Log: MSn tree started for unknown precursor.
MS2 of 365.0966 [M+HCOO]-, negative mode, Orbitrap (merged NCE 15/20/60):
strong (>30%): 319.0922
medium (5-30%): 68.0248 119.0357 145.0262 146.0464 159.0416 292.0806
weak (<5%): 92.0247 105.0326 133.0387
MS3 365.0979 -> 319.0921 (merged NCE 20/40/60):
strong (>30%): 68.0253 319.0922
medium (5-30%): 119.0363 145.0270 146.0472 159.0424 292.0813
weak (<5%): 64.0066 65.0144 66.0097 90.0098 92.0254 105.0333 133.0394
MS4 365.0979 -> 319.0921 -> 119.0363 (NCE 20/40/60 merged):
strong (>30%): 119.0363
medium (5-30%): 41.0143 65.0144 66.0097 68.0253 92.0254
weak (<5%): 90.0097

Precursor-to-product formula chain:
C15H12F3N6O2- -(CH2O2)-> C14H10F3N6-
1. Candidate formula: C14H11F3N6
2. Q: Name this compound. 6-(1H-1,2,4-triazol-1-yl)-N-{[3-(trifluoromethyl)phenyl]methyl}pyrimidin-4-amine
3. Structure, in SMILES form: FC(F)(F)c1cccc(CNc2cc(-n3cncn3)ncn2)c1
